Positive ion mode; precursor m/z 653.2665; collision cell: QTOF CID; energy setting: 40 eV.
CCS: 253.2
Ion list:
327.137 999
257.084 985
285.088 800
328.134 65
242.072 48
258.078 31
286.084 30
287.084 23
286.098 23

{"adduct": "[2M+H]+", "formula": "C16H15FN6O", "rdbe": "12", "smiles": "CC(C)n1nnnc1-c1ccc(NC(=O)c2cccnc2)cc1F"}
